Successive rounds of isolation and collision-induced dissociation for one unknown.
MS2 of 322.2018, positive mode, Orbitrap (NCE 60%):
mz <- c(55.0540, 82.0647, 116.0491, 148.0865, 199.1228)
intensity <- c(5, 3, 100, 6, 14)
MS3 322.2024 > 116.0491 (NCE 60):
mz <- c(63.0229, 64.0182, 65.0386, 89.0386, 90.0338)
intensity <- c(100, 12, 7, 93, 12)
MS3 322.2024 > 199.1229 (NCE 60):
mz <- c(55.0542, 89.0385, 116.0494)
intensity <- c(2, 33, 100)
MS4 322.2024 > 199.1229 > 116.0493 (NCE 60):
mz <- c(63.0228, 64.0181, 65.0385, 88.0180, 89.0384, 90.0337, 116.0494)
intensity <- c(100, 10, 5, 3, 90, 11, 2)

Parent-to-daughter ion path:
C19H24N5+ -(C11H18N4)-> C8H6N+
C19H24N5+ -(C6H9N3)-> C13H15N2+ -(C5H9N)-> C8H6N+
Adduct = [M+H]+
Formula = C19H23N5
Smiles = Cc1cnc(N(C)C2CCCN(Cc3cccc(C#N)c3)C2)nc1
Name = 3-({3-[methyl(5-methylpyrimidin-2-yl)amino]piperidin-1-yl}methyl)benzonitrile
